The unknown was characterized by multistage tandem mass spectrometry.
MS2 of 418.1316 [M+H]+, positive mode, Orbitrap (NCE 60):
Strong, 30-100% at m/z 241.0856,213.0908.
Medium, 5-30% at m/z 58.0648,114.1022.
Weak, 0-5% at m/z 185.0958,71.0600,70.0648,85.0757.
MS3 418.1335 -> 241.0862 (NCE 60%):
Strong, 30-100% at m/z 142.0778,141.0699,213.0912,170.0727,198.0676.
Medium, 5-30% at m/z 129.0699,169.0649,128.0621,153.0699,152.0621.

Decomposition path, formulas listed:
C21H24NO6S+ -(C6H11NO3S)-> C15H13O3+
Q: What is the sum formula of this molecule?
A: C21H23NO6S
Q: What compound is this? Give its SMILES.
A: Cc1coc2c1c(C)cc1oc(=O)c(CC(=O)NC3(C)CCS(=O)(=O)C3)c(C)c12
